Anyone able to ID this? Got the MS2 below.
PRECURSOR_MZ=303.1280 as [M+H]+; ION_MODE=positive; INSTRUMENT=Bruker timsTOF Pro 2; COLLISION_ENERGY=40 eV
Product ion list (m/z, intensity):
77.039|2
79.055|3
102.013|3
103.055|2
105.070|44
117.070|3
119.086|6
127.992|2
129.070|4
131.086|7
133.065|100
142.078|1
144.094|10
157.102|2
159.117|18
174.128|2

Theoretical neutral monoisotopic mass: 302.1201
Which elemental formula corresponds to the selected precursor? C15H19N4OS+
The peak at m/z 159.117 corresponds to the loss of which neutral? C3H4N4OS
Which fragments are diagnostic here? 77.039 = phenyl
What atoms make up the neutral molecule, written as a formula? C15H18N4OS
RDBE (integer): 9
Please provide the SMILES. Cc1ccc(C)c(C2CCCN2C(=O)Nc2cnns2)c1
